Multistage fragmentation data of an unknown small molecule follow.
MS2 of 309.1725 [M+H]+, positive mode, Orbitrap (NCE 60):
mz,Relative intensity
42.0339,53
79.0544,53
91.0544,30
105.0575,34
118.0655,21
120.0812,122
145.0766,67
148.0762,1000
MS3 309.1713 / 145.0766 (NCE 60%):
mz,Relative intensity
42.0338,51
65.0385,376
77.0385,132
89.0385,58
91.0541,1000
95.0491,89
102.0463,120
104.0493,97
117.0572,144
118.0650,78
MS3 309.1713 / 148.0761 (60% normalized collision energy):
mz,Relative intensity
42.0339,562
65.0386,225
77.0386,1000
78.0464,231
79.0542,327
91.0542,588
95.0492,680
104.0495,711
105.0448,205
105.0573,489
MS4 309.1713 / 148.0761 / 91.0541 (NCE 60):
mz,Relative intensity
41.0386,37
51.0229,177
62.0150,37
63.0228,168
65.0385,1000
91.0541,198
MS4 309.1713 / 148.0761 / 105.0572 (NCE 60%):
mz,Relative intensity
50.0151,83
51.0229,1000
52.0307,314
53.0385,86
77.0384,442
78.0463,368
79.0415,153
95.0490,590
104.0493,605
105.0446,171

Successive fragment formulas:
C18H21N4O+, minus C9H12N2O gives C9H9N2+
C18H21N4O+, minus C9H11N3 gives C9H10NO+, minus C2H3NO gives C7H7+
C18H21N4O+, minus C9H11N3 gives C9H10NO+, minus C2H3O gives C7H7N+
FORMULA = C18H20N4O
NAME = 4-(DIMETHYLAMINO)-N-[(1-METHYL-1H-INDAZOL-3-YL)METHYL]BENZAMIDE
SMILES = C(=O)(NCc1nn(C)c2ccccc12)c1ccc(N(C)C)cc1
